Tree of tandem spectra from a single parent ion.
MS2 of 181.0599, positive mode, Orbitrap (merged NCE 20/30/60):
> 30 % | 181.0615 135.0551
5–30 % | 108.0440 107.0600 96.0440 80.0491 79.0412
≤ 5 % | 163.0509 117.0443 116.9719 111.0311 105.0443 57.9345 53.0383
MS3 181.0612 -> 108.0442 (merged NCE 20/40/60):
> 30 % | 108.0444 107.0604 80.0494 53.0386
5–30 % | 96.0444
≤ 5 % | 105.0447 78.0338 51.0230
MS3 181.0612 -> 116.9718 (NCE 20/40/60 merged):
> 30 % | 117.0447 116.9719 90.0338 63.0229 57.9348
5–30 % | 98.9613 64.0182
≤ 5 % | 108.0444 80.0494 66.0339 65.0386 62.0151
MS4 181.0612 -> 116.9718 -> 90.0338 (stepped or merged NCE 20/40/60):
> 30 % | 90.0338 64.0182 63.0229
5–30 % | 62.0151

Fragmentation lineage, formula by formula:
C8H9N2O3+ -(C2H3NO2)-> C6H6NO+
Adduct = [M+H]+
Formula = C8H8N2O3
Class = Organic acids and derivatives > Carboxylic acids and derivatives > Amino acids, peptides, and analogues
Smiles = O=C(O)CNC(=O)c1cccnc1
Name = Nicotinuric acid
